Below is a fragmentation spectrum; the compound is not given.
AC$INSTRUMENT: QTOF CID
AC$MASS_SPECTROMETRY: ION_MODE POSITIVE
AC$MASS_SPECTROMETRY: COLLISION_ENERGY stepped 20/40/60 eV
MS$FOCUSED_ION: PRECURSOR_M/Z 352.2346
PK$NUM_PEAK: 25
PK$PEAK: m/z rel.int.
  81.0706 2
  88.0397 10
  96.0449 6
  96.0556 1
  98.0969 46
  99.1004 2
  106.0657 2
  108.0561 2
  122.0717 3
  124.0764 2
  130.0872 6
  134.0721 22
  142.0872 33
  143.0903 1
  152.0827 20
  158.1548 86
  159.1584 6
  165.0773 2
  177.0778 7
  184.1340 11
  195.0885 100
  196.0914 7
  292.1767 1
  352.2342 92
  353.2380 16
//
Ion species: [M+H]+. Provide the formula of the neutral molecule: C17H29N5O3. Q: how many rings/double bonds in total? 6. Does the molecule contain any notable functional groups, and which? urea. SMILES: CCCOC1CCCN(C(=O)NCc2nnc(C3CCCO3)[nH]2)CC1.
